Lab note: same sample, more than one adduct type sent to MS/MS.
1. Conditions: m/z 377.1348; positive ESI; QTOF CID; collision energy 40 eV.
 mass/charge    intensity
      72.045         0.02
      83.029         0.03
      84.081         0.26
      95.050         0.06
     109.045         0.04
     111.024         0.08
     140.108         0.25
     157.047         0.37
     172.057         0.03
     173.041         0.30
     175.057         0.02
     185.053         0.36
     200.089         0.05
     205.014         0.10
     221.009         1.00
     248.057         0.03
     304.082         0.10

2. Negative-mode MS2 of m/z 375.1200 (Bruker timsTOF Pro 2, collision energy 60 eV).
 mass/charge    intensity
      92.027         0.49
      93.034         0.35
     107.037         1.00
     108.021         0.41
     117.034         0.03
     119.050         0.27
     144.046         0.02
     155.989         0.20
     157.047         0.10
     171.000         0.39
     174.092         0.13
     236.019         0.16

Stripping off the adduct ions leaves 376.1275 from 377.1348 as [M+H]+, 376.1273 from 375.1200 as [M-H]-.
Formula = C16H22F2N2O4S
Fragments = from the [M-H]- precursor, 155.989 C6H4O3S-, 119.050 C8H7O-, 107.037 C6H5NO-, 93.034 C6H5O-, 92.027 C6H4O-
Smiles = CCNC(=O)C1(NS(=O)(=O)c2ccc(OCC(F)F)cc2)CCCC1
Name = 1-[4-(2,2-difluoroethoxy)benzenesulfonamido]-N-ethylcyclopentane-1-carboxamide
